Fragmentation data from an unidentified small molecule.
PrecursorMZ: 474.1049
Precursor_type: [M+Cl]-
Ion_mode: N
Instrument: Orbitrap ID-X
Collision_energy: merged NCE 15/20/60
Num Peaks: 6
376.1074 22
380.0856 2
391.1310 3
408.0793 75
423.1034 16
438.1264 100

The [M+Cl]- assignment implies a neutral mass of 474.1049 - 34.9694 = 439.1355 Da.
Formula: C26H21N3O2S, +0.1 ppm, RDBE 18 (one of 121 candidates at 5 ppm).
Diagnostic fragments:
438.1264 C26H20N3O2S-, loss of hydrogen chloride (ClH)
423.1034 C25H17N3O2S-, loss of CH4Cl
Chemotaxonomic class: Azoles / Imidazoles
Conclusion: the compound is COc1ccc2cc(-c3nc(-c4ccc([S+](C)[O-])cc4)[nH]c3-c3ccncc3)ccc2c1, formula C26H21N3O2S.
